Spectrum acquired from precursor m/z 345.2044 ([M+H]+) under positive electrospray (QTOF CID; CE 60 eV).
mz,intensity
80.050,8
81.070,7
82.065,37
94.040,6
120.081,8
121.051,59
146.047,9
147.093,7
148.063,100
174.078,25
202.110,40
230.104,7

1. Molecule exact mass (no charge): 344.1961
2. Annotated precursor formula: C17H25N6O2+
3. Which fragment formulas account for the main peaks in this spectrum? 202.110 C10H12N5+; 174.078 C8H8N5+; 148.063 C6H6N5+; 146.047 C6H4N5+; 121.051 C5H5N4+; 120.081 C8H10N+; 82.065 C5H8N+; 80.050 C5H6N+
4. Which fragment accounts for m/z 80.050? C5H6N+
5. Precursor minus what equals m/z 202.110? C7H13NO2
6. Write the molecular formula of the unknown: C17H24N6O2
7. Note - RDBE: 9
8. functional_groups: amide, aniline nitrogen, piperidine
9. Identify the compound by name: N-(5,5-dimethyloxolan-3-yl)-1-{[1,2,4]triazolo[4,3-b]pyridazin-6-yl}piperidine-4-carboxamide
10. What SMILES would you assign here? CC1(C)CC(NC(=O)C2CCN(c3ccc4nncn4n3)CC2)CO1
